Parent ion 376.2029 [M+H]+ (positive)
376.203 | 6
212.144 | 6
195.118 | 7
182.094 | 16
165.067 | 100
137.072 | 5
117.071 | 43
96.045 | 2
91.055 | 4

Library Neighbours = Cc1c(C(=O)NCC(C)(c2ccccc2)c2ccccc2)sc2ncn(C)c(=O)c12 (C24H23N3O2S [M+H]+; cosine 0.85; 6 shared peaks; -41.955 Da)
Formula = C23H25N3O2
Fragments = 212.144 C15H18N+, 195.118 C15H15+, 182.094 C8H12N3O2+, 165.067 C8H9N2O2+, 117.071 C9H9+
Smiles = Cc1nc(C)c(CC(=O)NC(CCc2ccccc2)c2ccccc2)c(=O)[nH]1
Name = 2-(2,4-dimethyl-6-oxo-1,6-dihydropyrimidin-5-yl)-N-(1,3-diphenylpropyl)acetamide
Instrument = Bruker timsTOF Pro 2
Collision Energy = 20 eV
Ccs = 192.7
